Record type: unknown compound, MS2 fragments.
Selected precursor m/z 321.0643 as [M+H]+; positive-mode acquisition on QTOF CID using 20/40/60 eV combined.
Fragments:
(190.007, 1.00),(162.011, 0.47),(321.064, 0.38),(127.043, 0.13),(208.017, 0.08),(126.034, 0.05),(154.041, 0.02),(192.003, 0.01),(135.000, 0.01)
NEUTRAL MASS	320.0564
PRECURSOR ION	C15H14ClN2O4+
FRAGMENTS	190.007 C10H5ClNO+; 162.011 C9H5ClN+; 127.043 C9H5N+
FORMULA	C15H13ClN2O4
RDBE	10
GROUPS	carboxylic acid, amide, benzene ring, pyridine, morpholine, aryl chloride
SMILES	O=C(O)C1CN(C(=O)c2cc(Cl)cc3cccnc23)CCO1
